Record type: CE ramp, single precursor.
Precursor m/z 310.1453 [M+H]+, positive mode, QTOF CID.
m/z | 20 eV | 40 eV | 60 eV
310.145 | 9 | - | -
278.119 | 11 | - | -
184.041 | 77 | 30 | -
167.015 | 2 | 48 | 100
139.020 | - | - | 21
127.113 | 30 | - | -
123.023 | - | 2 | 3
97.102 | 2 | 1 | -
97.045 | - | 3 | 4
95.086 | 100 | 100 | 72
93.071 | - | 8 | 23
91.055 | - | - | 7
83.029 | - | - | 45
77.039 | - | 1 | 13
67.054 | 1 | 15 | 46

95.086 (C7H11+) is most intense at low collision energy but is overtaken by 167.015 (C8H4FO3+) at high collision energy.
Fragments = 278.119 C15H17FNO3+; 184.041 C8H7FNO3+; 167.015 C8H4FO3+; 139.020 C7H4FO2+; 127.113 C8H15O+; 95.086 C7H11+; 77.039 C6H5+; 67.054 C5H7+
Formula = C16H20FNO4
Smiles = COCC1(NC(=O)c2ccc(C(=O)O)cc2F)CCCCC1
